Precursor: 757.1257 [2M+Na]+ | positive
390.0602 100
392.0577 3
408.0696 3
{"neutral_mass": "367.0690", "formula": "C17H15F2NO4S", "instrument": "Bruker timsTOF Pro 2", "collision_energy": "20/40/60 eV combined", "ccs": "249.2"}
